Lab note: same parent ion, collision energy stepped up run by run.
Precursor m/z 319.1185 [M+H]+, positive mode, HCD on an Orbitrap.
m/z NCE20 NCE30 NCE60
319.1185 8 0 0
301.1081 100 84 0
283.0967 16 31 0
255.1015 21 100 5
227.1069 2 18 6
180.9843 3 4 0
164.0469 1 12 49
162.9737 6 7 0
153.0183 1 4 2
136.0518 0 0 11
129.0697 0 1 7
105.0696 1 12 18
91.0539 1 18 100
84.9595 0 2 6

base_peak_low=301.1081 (C17H17O5+); base_peak_high=91.0539 (C7H7+)
1. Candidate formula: C17H18O6
2. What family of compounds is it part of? Organoheterocyclic compounds > Pyrans > Pyranones and derivatives
3. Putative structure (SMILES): O=c1cc(CCc2ccccc2)oc2c1C(O)C(O)C(O)C2O
4. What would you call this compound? Agarotetrol
5. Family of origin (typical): Thymelaeaceae
